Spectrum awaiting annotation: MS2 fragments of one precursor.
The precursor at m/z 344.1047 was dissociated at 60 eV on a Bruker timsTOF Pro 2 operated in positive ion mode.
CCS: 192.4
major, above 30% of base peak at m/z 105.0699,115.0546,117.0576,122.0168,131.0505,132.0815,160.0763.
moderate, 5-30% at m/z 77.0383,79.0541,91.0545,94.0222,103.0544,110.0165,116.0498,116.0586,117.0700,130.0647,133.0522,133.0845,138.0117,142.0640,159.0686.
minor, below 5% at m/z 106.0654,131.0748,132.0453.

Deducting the [M+H]+ adduct from the precursor gives 344.1047 - 1.0073 = 343.0974 Da.
Of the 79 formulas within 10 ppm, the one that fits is C17H14FN3O4 (+1.7 ppm, RDBE 12).
Fragment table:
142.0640 C10H8N+, loss of C7H7FN2O4
117.0700 C9H9+, loss of C8H6FN3O4
117.0576 C8H7N+, loss of C9H8FN2O4
115.0546 C9H7+, loss of C8H8FN3O4
105.0699 C8H9+, loss of C9H6FN3O4
103.0544 C8H7+, loss of C9H8FN3O4
91.0545 C7H7+, loss of C10H8FN3O4; benzyl/tropylium
Top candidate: 2-fluoro-4-nitro-N-[1-(2-oxo-2,3-dihydro-1H-indol-5-yl)ethyl]benzamide, C17H14FN3O4, SMILES CC(NC(=O)c1ccc([N+](=O)[O-])cc1F)c1ccc2c(c1)CC(=O)N2
